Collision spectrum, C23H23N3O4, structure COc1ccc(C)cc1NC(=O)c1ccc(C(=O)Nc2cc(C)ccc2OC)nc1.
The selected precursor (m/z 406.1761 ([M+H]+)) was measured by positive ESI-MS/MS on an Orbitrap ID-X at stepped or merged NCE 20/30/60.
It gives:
  388.165 ... 100 C23H22N3O3+
  241.097 ... 76 C14H13N2O2+
  406.176 ... 66 C23H24N3O4+
  226.073 ... 64 C13H10N2O2+
  224.094 ... 53 C14H12N2O+
  223.086 ... 41 C14H11N2O+
  259.107 ... 35
  164.070 ... 22 C9H10NO2+
